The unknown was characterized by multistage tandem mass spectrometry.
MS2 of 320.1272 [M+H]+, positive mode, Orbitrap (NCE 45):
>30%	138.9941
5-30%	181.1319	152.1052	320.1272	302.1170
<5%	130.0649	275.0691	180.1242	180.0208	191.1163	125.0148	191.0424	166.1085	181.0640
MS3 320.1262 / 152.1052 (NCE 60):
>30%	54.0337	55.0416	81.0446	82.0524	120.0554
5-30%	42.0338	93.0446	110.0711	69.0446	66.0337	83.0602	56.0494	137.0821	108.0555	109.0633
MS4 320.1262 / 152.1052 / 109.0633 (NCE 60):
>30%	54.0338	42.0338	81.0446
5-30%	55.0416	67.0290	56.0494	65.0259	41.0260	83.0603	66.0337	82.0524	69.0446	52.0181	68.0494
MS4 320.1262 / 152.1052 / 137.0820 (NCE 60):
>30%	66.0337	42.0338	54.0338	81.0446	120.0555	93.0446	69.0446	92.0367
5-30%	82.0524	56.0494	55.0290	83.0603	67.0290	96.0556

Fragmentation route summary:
C15H19ClN5O+, minus C8H7ClNO gives C7H12N4+, minus C2H5N gives C5H7N3+
C15H19ClN5O+, minus C8H7ClNO gives C7H12N4+, minus CH3 gives C6H9N4+
FORMULA	C15H18ClN5O
SMILES	CN(C)c1ncc(NC(=O)c2ccccc2Cl)c(N(C)C)n1
